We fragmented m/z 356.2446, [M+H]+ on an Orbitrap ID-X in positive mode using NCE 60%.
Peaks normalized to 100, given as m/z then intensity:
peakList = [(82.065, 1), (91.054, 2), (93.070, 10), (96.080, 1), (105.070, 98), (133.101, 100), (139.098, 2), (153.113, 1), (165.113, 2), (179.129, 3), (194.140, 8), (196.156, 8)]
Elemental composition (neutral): C20H29N5O
Detected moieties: amide; benzene ring; piperidine
In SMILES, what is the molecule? Cc1ccc(C(C)(C)C(=O)N2CCC(c3nc(N(C)C)n[nH]3)CC2)cc1
